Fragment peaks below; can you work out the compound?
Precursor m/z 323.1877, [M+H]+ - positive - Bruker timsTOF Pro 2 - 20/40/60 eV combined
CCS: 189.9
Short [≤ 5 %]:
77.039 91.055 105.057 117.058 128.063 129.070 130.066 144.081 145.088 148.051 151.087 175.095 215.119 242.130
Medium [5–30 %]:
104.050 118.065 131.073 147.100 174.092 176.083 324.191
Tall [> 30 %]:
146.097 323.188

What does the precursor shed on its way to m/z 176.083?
C10H13N
Characteristic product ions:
77.039 = phenyl
Elemental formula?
C19H22N4O
Top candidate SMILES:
O=C(Nc1cnc(CC2CC2)nc1)c1cccc(N2CCCC2)c1
